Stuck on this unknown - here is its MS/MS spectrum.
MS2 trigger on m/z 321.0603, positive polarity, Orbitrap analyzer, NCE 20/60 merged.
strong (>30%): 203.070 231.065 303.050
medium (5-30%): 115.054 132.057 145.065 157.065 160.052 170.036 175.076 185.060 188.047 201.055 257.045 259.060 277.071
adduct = [M+H]+
formula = C15H12O8
smiles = O=C(O)c1c(O)cc(OC)cc1-c1c(C)cc(C(=O)O)oc1=O
name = alternarian acid
reported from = Alternaria mali
